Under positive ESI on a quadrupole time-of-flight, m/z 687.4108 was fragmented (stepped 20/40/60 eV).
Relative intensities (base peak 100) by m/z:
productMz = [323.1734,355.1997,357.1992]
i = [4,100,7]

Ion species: [2M+Na]+
Monoisotopic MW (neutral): 332.2100
Give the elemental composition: C19H28N2O3
Parent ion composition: C38H56N4NaO6+
Label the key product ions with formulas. 355.1997 C19H28N2NaO3+, 323.1734 C18H24N2NaO2+
Deduced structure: N(CC(CC)(CC)OC)C(=O)Cc1cccc(N2CCCC2=O)c1
Molecule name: N-(2-ethyl-2-methoxybutyl)-2-[3-(2-oxopyrrolidin-1-yl)phenyl]acetamide
